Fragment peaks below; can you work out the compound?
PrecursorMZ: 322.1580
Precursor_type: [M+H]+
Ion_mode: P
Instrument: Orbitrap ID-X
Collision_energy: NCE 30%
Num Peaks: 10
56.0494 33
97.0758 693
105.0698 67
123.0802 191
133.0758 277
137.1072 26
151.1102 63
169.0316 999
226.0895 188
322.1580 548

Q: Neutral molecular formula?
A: C16H23N3O2S
Q: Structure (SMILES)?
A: Cc1cc(C)n(C(C)CNS(=O)(=O)c2ccc(C)c(C)c2)n1
